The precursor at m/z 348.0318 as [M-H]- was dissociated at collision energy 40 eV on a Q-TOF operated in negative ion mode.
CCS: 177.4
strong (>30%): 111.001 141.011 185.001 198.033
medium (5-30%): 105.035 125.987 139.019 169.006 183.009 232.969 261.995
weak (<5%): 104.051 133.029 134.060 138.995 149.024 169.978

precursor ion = C13H15ClNO6S-
formula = C13H16ClNO6S
smiles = S(=O)(=O)(c1ccc(C(=O)OC)c(Cl)c1)N(C)C(CC)C(=O)O
